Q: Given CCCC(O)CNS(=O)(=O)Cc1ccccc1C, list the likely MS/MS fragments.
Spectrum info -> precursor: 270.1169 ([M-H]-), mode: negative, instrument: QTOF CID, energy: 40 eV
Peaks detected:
strong (>30%): 63.963 100.077
medium (5-30%): 75.986 78.972 79.981 91.981 102.092
CCS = 164.5
